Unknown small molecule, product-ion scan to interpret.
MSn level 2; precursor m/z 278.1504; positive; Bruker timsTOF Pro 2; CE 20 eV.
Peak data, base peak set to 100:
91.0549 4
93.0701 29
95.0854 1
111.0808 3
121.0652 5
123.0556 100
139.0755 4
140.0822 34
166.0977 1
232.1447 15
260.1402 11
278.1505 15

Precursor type [M+H]+; M(neutral) = 278.1504 - 1.0073 = 277.1431 Da.
Filtering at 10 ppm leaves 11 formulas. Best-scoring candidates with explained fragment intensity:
C14H19N3O3 +1.7 ppm, 100%
C9H20ClN7O +4.8 ppm, 38%
C8H20N7O2P +5.5 ppm, 95%
Given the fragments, C14H19N3O3 is the most plausible formula (+1.7 ppm; RDBE 7).
Fragment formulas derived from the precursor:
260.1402 C14H18N3O2+, loss of water (H2O)
232.1447 C13H18N3O+, loss of formic acid (or H2O + CO) (CH2O2)
140.0822 C6H10N3O+, loss of C8H10O2
123.0556 C6H7N2O+, loss of C8H13NO2
121.0652 C8H9O+, loss of C6H11N3O2
93.0701 C7H9+, loss of C7H11N3O3
91.0549 C7H7+, loss of C7H13N3O3
Suggested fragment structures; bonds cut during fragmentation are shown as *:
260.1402 *C(=O)C1CC2CC(NC(=O)c3nn(C)cc3C)C2C1
232.1447 *C1CC2CC(NC(=O)c3nn(C)cc3C)C2C1
140.0822 *NC(=O)c1nn(C)cc1C
123.0556 *C(=O)c1nn(C)cc1C
The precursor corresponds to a C14H19N3O3 species with structure Cc1cn(C)nc1C(=O)NC1CC2CC(C(=O)O)CC21.
